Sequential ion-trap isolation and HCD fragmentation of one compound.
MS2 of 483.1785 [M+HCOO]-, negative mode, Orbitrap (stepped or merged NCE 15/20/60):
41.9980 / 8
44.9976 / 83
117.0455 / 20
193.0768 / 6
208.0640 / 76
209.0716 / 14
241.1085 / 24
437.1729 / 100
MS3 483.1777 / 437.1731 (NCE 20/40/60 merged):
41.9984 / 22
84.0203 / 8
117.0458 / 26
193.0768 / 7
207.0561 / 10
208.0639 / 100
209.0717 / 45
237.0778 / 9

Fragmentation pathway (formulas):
C26H23N6O4-, minus CH2O2 gives C25H21N6O2-
1. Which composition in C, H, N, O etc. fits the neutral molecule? C25H22N6O2
2. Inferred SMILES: COc1ccccc1-n1nnc(C(=O)NCCc2c[nH]c3ccccc23)c1-c1ccccn1
